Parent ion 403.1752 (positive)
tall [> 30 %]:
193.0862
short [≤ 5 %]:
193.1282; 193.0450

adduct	[M+H]+
neutral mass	402.1679
formula	C22H26O7
class	Depsides and depsidones
groups	carboxylic acid; ester; phenol; methoxy; benzene ring
smiles	COc1c(C)c(O)c(C)c(C)c1C(=O)Oc1c(C)c(C)c(C(=O)O)c(OC)c1C
name	4-(4-hydroxy-2-methoxy-3,5,6-trimethylbenzoyl)oxy-2-methoxy-3,5,6-trimethylbenzoic acid
instrument	Orbitrap ID-X
collision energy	15% (normalized)
